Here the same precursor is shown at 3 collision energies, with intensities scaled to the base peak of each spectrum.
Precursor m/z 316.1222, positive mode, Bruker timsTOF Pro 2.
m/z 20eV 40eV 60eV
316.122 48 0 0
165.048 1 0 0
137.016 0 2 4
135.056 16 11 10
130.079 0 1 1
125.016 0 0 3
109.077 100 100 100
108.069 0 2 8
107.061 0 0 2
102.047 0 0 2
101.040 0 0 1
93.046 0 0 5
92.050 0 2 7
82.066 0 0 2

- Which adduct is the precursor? [M+H]+
- Main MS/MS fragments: 135.056 C7H7N2O+, 109.077 C6H9N2+
- What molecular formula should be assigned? C17H18ClN3O
- Structure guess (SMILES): Cc1cnccc1NC(=O)NC1(c2ccc(Cl)cc2)CCC1
